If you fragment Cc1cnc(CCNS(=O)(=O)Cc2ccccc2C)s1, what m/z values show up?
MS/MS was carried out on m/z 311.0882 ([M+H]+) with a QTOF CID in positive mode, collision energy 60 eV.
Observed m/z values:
| m/z | Relative | assignment |
| :--- | :--- | :--- |
| 73.0113 | 3 |  |
| 77.0391 | 41 | C6H5+ |
| 79.0547 | 29 | C6H7+ |
| 103.0547 | 26 | C8H7+ |
| 105.0704 | 100 | C8H9+ |
| 114.0377 | 7 | C5H8NS+ |
